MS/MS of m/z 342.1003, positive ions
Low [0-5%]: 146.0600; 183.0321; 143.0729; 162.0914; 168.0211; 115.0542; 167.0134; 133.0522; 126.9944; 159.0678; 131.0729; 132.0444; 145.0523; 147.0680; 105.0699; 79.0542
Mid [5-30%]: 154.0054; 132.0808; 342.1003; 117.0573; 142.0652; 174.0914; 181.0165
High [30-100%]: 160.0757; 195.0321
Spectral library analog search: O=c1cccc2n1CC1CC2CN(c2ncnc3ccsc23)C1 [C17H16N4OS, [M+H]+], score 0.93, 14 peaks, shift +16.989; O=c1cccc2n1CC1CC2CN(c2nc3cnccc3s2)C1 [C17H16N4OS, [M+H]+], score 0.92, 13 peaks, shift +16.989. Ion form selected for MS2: [M+H]+. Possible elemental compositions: C18H16ClN3O2 (-0.2 ppm), C12H20FNO7S (-4.2 ppm), C10H14F3N5O5 (-4.9 ppm); 36 CHNOPSFCl formulas within 5 ppm. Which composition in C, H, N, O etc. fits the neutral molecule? C18H16ClN3O2. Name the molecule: 11-(6-chloro-1,3-benzoxazol-2-yl)-7,11-diazatricyclo[7.3.1.0^{2,7}]trideca-2,4-dien-6-one. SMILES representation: C12CC(CN(c3nc4ccc(Cl)cc4o3)C1)Cn1c2cccc1=O. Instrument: Orbitrap ID-X. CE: 60% (normalized).
